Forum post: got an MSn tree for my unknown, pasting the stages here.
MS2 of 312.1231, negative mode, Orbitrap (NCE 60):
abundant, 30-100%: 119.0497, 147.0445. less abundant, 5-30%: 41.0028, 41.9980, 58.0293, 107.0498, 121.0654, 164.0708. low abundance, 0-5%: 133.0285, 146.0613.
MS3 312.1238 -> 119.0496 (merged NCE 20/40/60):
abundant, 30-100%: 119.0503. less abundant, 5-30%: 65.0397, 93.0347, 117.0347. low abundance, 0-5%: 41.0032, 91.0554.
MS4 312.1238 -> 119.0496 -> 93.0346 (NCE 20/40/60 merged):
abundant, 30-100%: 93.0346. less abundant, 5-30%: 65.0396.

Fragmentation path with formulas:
C18H18NO4- -(C10H11NO3)-> C8H7O- -(C2H2)-> C6H5O-
Question: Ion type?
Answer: [M-H]-
Question: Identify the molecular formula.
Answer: C18H19NO4
Question: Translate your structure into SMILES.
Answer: c12ccc(CCNC(=O)c3ccccc3CCO)cc1OCO2
